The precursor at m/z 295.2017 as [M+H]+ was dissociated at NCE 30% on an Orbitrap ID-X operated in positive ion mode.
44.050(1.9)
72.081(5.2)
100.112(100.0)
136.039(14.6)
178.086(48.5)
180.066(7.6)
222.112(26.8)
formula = C16H26N2O3
neutral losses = C4H11N (diethylamine) to 222.112
class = Benzene and substituted derivatives / Benzoic acids and derivatives
groups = ester; tertiary amine; aniline nitrogen; benzene ring
smiles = CCCOc1ccc(C(=O)OCCN(CC)CC)cc1N
name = proparacaine
